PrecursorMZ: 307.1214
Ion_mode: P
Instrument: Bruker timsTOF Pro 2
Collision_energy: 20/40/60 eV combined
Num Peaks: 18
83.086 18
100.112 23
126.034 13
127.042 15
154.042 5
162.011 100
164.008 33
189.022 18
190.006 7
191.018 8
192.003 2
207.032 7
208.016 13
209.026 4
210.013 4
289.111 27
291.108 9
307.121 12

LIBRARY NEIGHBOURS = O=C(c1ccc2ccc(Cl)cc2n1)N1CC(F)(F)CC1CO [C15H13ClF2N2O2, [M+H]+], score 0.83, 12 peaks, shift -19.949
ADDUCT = [M+H]+
NEUTRAL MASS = 306.1135
FORMULA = C16H19ClN2O2
FRAGMENTS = 289.111 C16H18ClN2O+; 162.011 C9H5ClN+; 100.112 C6H14N+
SMILES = CC(C)CC(CO)NC(=O)c1cc(Cl)c2ccccc2n1
